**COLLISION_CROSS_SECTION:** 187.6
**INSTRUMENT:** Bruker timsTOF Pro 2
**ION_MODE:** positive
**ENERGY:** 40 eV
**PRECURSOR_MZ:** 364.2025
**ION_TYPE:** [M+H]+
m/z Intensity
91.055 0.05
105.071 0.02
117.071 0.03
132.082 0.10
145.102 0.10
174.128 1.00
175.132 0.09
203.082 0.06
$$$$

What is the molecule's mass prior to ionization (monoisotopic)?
363.1947
Formula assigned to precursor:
C22H26N3O2+
Anyone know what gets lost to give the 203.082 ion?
C11H15N
What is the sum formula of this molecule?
C22H25N3O2
Proposed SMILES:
CCn1c(CN2CCC(C)(c3ccccc3)C2)nc2cc(C(=O)O)ccc21
Proper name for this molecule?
1-ethyl-2-[(3-methyl-3-phenylpyrrolidin-1-yl)methyl]-1H-1,3-benzodiazole-5-carboxylic acid
